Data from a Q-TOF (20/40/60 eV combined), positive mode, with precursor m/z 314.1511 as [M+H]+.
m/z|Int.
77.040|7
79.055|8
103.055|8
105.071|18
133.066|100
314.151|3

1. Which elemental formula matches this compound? C17H19N3O3
2. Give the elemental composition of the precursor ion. C17H20N3O3+
3. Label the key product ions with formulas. 133.066 C9H9O+, 105.071 C8H9+, 103.055 C8H7+, 79.055 C6H7+, 77.040 C6H5+
4. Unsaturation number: 10
5. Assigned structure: CCc1ccc(C(=O)N2CCN(C(=O)c3ccon3)CC2)cc1
